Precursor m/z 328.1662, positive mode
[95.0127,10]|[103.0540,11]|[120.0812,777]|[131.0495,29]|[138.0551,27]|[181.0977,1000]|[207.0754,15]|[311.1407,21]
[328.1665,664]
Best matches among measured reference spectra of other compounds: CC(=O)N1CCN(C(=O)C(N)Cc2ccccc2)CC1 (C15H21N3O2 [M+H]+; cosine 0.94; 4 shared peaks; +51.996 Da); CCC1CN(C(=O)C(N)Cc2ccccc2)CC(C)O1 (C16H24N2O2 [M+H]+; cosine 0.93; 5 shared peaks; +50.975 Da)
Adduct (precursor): [M+H]+
State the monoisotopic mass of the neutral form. 327.1583
Candidate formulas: C18H21N3O3 (+1.9 ppm), C15H28ClF2NS (-3.0 ppm), C17H26ClNO3 (-3.7 ppm), C11H18FN9O2 (+6.6 ppm), C15H25N3O3S (-8.4 ppm); 36 CHNOPSFCl formulas within 10 ppm
Assigned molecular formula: C18H21N3O3
Exercise: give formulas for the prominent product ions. 181.0977 C9H13N2O2+; 120.0812 C8H10N+
Substructures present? amide, primary amine, benzene ring, piperazine, furan
Deduced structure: NC(Cc1ccccc1)C(=O)N1CCN(C(=O)c2ccco2)CC1
MS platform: Bruker timsTOF Pro 2
Energy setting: 20 eV
CCS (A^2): 174.5
